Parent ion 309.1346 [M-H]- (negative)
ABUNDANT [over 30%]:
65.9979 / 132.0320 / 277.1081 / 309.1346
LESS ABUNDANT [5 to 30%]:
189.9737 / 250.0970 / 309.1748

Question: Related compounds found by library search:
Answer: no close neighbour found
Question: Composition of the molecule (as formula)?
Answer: C17H18N4O2
Question: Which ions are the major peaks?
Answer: 277.1081 C16H13N4O-; 250.0970 C15H12N3O-; 65.9979 C3NO-
Question: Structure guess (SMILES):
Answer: COC(=O)C(C#N)c1nc2ccccc2nc1N1CCCCC1
Question: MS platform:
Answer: Orbitrap ID-X
Question: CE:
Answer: NCE 45%
